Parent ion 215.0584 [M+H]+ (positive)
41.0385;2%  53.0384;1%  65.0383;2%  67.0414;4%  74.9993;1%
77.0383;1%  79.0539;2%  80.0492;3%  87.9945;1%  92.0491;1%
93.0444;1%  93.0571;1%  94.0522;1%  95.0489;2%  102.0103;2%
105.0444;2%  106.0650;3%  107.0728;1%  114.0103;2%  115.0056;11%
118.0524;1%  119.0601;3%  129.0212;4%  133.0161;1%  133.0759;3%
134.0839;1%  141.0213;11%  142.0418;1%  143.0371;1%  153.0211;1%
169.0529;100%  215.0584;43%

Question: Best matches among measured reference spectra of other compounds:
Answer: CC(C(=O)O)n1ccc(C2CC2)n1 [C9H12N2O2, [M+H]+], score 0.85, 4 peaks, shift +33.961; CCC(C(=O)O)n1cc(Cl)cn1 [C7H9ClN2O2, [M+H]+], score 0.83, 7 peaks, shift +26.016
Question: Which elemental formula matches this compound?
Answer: C9H11ClN2O2
Question: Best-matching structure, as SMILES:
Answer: CC(C(=O)O)n1cc(Cl)c(C2CC2)n1
Question: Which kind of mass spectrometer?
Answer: Orbitrap ID-X
Question: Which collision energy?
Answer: stepped or merged NCE 20/30/60
